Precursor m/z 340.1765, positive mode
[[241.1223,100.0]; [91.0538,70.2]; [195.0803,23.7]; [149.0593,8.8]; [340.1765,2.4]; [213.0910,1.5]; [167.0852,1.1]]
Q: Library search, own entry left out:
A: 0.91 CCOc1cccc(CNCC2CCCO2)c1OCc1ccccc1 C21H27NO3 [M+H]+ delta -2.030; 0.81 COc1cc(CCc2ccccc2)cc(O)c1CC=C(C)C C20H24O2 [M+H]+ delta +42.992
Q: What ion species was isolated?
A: [M+H]+
Q: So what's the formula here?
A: C18H21N5O2
Q: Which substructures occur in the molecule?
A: benzene ring
Q: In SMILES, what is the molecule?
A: CCOc1cc(CNc2nnnn2C)ccc1OCc1ccccc1
Q: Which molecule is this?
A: N-[4-(benzyloxy)-3-ethoxybenzyl]-1-methyl-1H-tetrazol-5-amine
Q: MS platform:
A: Orbitrap ID-X
Q: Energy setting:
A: 15% (normalized)
